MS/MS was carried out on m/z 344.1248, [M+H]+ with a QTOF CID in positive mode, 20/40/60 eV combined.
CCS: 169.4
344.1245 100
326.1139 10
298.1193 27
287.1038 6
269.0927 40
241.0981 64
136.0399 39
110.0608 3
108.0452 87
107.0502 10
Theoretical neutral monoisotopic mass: 343.1168
Possible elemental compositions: C17H17N3O5 (+2.0 ppm), C12H18ClN7O3 (+4.5 ppm), C10H22FN5O3S2 (+7.9 ppm), C12H15F2N7O3 (-8.5 ppm), C14H18F5NO3 (-9.2 ppm); 70 CHNOPSFCl formulas within 10 ppm
From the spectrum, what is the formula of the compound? C17H17N3O5
Write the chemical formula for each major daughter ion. 298.1193 C16H16N3O3+; 269.0927 C15H13N2O3+; 241.0981 C14H13N2O2+; 136.0399 C7H6NO2+; 108.0452 C6H6NO+
Annotated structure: Cn1c(C(=O)Nc2ccc(CC(=O)NCC(=O)O)cc2)cccc1=O
Name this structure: 2-{2-[4-(1-methyl-6-oxo-1,6-dihydropyridine-2-amido)phenyl]acetamido}acetic acid
